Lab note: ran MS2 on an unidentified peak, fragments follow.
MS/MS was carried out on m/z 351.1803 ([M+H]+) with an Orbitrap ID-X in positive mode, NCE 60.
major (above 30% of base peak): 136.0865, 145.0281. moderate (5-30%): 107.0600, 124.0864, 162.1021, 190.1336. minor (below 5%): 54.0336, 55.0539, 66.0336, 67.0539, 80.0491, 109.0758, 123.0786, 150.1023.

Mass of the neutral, [M+H]+ basis: 351.1803 - 1.0073 = 350.1730 Da
Of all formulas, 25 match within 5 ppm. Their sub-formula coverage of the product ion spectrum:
C13H27FN6S2 +2.2 ppm, 85%
C20H22N4O2 -3.6 ppm, 100%
C11H24FN8O2P -3.9 ppm, 100%
Tie-break: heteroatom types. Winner C20H22N4O2 (-3.6 ppm, RDBE 12); runner-up C11H24FN8O2P needs more element kinds.
What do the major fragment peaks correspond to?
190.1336 C11H16N3+, loss of C9H7NO2
162.1021 C9H12N3+, loss of C11H11NO2
145.0281 C9H5O2+, loss of C11H18N4
136.0865 C7H10N3+, loss of C13H13NO2
107.0600 C6H7N2+, loss of C14H16N2O2
Fragment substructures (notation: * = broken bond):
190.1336 *C1CCN(c2cc(C)nc(C)n2)CC1
145.0281 *C(=O)c1cc2ccccc2o1
107.0600 *c1cc(C)nc(C)n1
Taken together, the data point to N-[1-(2,6-dimethylpyrimidin-4-yl)piperidin-4-yl]-1-benzofuran-2-carboxamide (C20H22N4O2; c1c(C)nc(C)nc1N1CCC(NC(=O)c2cc3ccccc3o2)CC1).
